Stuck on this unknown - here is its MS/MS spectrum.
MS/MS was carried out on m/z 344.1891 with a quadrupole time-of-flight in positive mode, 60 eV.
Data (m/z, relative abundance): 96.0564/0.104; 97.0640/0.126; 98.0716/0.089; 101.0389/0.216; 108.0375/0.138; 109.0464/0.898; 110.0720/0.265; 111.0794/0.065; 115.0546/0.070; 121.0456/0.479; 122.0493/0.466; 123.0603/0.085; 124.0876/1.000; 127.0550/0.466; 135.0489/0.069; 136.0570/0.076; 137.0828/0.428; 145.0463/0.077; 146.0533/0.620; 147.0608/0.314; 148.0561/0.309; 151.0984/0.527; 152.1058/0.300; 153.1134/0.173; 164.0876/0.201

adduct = [M+H]+
neutral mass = 343.1808
fragments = 146.0533 C10H7F+, 121.0456 C8H6F+, 109.0464 C7H6F+
diagnostic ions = 109.0464 = fluorobenzyl
formula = C18H22FN5O
rdbe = 10
groups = amide, tertiary amine, benzene ring, aryl fluoride
smiles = CCc1nnc2n1CCN(C(C(=O)NC1CC1)c1ccc(F)cc1)C2
name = N-cyclopropyl-2-{3-ethyl-5H,6H,7H,8H-[1,2,4]triazolo[4,3-a]pyrazin-7-yl}-2-(4-fluorophenyl)acetamide
